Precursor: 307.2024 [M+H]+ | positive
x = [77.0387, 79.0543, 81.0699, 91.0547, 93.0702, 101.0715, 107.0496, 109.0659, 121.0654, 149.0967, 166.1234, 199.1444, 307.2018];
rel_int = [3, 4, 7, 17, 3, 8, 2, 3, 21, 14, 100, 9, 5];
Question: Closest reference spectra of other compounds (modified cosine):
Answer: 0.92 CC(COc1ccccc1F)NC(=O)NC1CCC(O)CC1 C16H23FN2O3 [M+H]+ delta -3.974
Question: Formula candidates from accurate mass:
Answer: C17H26N2O3 (+2.6 ppm), C15H28F2N2S (+3.3 ppm), C17H29ClF2 (+8.3 ppm); 14 CHNOPSFCl formulas within 10 ppm
Question: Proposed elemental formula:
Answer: C17H26N2O3
Question: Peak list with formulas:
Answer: 199.1444 C10H19N2O2+, 166.1234 C10H16NO+, 149.0967 C10H13O+, 121.0654 C8H9O+, 101.0715 C4H9N2O+, 91.0547 C7H7+, 81.0699 C6H9+, 79.0543 C6H7+
Question: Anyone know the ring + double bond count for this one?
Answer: 6
Question: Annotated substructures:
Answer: alcohol; urea; benzene ring
Question: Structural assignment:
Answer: C1CC(NC(=O)NC(C)COc2cccc(C)c2)CCC1O
Question: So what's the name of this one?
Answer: 1-(4-hydroxycyclohexyl)-3-[1-(3-methylphenoxy)propan-2-yl]urea
Question: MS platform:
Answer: Bruker timsTOF Pro 2
Question: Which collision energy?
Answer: 20/40/60 eV combined
Question: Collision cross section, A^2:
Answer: 184.1
